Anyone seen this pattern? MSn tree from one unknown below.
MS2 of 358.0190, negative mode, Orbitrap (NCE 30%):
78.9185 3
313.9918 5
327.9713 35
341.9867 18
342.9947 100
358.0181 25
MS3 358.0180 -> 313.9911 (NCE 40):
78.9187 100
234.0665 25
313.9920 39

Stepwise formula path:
C16H13BrN3O2- -(C2H4O)-> C14H9BrN3O-
Q: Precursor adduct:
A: [M-H]-
Q: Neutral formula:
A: C16H14BrN3O2
Q: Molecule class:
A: Benzodiazines
Q: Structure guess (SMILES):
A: COc1cc2ncnc(Nc3cccc(Br)c3)c2cc1OC
